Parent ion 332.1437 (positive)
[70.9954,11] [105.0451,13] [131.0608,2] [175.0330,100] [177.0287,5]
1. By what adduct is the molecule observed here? [M+H]+
2. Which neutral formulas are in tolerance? C12H24F2NO5P (+1.2 ppm), C17H18F5N (+1.5 ppm), C14H19F6NO (-2.0 ppm), C17H21N3O2S (+2.9 ppm); 53 CHNOPSFCl formulas within 10 ppm
3. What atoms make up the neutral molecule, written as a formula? C17H21N3O2S
4. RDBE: 9
5. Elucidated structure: COC(=O)CN(Cc1csc(-c2ccccn2)n1)C1CCCC1
6. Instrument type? Bruker timsTOF Pro 2
7. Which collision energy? 40 eV
8. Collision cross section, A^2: 177.5
